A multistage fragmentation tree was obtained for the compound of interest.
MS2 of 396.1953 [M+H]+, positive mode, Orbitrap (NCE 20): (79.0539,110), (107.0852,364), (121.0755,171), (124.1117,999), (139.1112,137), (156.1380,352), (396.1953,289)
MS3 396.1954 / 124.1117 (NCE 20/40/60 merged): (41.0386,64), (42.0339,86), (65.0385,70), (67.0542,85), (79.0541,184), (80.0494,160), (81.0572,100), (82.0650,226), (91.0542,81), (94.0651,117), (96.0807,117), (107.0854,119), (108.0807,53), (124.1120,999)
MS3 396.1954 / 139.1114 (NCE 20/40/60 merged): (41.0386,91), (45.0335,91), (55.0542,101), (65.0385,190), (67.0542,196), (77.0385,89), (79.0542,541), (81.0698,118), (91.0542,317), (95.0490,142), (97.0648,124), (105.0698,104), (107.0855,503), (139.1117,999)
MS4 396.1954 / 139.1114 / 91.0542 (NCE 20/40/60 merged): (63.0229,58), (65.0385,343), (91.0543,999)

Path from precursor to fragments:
C19H30N3O4S+, minus C11H16N2O4S gives C8H14N+
C19H30N3O4S+, minus C10H15N3O3S gives C9H15O+, minus C2H8O gives C7H7+
{"formula": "C19H29N3O4S", "smiles": "CCS(=O)(=O)Nc1ccc(NC(=O)NC2C(C)C(OC)C23CCC3)cc1C"}
